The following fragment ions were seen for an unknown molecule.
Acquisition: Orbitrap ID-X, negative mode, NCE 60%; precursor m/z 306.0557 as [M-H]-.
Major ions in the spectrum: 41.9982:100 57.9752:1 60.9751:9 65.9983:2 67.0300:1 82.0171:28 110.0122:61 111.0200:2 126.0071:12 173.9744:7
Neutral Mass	307.0627
Precursor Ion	C13H12N3O4S-
Fragments	173.9744 C4H2N2O4S-, 110.0122 C4H2N2O2-, 82.0171 C3H2N2O-, 41.9982 CNO-
Diagnostic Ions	41.9982 = cyanate
Formula	C13H13N3O4S
Rdbe	9
Groups	sulfonamide; benzene ring; pyrimidine
Smiles	c1[nH]c(=O)[nH]c(=O)c1S(=O)(=O)N1CCc2ccccc2C1
